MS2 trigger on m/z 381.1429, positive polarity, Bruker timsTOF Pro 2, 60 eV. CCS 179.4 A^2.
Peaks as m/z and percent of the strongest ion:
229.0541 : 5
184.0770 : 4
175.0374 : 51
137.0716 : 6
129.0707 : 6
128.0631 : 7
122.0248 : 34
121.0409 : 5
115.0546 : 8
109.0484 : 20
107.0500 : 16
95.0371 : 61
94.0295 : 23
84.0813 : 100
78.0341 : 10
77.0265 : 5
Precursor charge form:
[M+H]+
Formula:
C19H19F3N2O3
Substance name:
4-(2-methyl-2-{[4-(trifluoromethoxy)phenyl]methyl}pyrrolidine-1-carbonyl)-1,2-dihydropyridin-2-one
Can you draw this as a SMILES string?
CC1(Cc2ccc(OC(F)(F)F)cc2)CCCN1C(=O)c1cc[nH]c(=O)c1
